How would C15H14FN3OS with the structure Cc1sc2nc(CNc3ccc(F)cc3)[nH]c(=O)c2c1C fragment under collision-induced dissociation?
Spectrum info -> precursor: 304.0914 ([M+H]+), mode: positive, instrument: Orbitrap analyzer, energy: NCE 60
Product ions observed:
strong (>30%): 166.032
medium (5-30%): 193.043 151.032 184.043
weak (<5%): 138.037
